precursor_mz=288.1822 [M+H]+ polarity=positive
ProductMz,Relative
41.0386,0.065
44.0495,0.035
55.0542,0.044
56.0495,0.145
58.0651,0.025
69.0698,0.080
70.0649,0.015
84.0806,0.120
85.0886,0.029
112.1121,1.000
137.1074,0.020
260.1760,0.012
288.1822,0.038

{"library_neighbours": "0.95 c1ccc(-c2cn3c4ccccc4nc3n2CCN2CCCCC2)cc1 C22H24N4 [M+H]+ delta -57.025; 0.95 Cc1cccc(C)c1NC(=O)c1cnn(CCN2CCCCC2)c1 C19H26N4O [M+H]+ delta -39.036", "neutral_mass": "287.1746", "formula": "C15H21N5O", "fragments": "112.1121 C7H14N+, 84.0806 C5H10N+, 69.0698 C5H9+, 56.0495 C3H6N+, 55.0542 C4H7+, 44.0495 C2H6N+, 41.0386 C3H5+", "diagnostic_ions": "84.0806 = tetrahydropyridinium (piperidine type)", "smiles": "n1nn(CCN2CCCCC2)cc1-c1cccc(CO)n1", "instrument": "Orbitrap ID-X, MSn scans merged into one pseudo-MS2", "collision_energy": "merged NCE 20/30/40/60"}
